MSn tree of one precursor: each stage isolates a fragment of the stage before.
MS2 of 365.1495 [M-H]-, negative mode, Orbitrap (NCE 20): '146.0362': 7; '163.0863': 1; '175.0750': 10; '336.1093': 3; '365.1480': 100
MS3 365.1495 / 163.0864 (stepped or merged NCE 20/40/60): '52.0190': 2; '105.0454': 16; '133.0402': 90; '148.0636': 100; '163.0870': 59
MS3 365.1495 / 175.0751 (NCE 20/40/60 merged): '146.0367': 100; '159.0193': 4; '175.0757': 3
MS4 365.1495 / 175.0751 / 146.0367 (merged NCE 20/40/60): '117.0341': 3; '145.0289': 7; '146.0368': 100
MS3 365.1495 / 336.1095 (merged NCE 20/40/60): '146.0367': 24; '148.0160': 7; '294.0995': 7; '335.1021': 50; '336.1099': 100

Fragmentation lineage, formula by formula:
C21H21N2O4-, minus C10H10N2O2 gives C11H11O2-, minus C2H5 gives C9H6O2-
C21H21N2O4-, minus C2H5 gives C19H16N2O4-
Which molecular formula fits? C21H22N2O4
What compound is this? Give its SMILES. CCOc1ccc2oc(C)c(C(=O)Nc3ccc(N(C)C(C)=O)cc3)c2c1
State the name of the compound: 5-ETHOXY-2-METHYL-N-[4-(N-METHYLACETAMIDO)PHENYL]-1-BENZOFURAN-3-CARBOXAMIDE
